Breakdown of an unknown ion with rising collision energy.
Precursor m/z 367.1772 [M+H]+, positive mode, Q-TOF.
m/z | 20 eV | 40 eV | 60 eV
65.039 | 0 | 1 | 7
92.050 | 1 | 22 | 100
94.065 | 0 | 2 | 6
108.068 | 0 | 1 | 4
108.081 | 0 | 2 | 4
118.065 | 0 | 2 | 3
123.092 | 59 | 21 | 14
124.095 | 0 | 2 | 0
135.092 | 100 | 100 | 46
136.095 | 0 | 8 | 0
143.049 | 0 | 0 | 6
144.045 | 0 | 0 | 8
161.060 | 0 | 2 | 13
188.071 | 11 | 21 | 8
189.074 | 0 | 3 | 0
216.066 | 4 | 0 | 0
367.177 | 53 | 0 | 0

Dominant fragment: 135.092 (C8H11N2+) at low energy, 92.050 (C6H6N+) at high energy.
Identify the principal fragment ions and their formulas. 188.071 C11H10NO2+, 135.092 C8H11N2+, 123.092 C7H11N2+, 92.050 C6H6N+
Q: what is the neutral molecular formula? C20H22N4O3
Can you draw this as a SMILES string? Cc1ccc2c(c1)C(=O)N(C(C)C(=O)NCc1cccnc1N(C)C)C2=O
